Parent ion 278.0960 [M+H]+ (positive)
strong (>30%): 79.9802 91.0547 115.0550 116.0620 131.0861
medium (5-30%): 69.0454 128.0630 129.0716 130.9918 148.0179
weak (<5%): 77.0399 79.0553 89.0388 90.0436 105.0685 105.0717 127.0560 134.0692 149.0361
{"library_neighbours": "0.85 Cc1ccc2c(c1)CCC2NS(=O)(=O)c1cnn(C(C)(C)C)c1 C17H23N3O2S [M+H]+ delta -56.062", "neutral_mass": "277.0885", "formula": "C13H15N3O2S", "diagnostic_ions": "91.0547 = benzyl/tropylium", "groups": "sulfonamide; benzene ring; pyrazole", "smiles": "Cc1ccc2c(c1)CCC2NS(=O)(=O)c1cn[nH]c1", "instrument": "Bruker timsTOF Pro 2", "collision_energy": "60 eV", "ccs": "165.4"}
